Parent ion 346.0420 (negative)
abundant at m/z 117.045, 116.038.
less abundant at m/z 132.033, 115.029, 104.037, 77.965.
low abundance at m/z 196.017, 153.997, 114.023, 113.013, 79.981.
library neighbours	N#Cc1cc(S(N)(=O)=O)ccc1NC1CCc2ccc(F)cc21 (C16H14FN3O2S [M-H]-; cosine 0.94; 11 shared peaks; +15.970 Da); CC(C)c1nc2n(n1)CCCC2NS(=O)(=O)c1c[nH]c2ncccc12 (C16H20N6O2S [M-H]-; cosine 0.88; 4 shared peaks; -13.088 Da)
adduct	[M-H]-
neutral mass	347.0495
formula	C16H14ClN3O2S
fragments	117.045 C7H5N2-, 116.038 C7H4N2-, 77.965 NO2S-
groups	aniline nitrogen, nitrile, sulfonamide, benzene ring, aryl chloride
smiles	N#Cc1cc(S(N)(=O)=O)ccc1NC1CCc2cc(Cl)ccc21
name	4-[(5-chloro-2,3-dihydro-1H-inden-1-yl)amino]-3-cyanobenzene-1-sulfonamide
instrument	Bruker timsTOF Pro 2
collision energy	60 eV
ccs	183.1
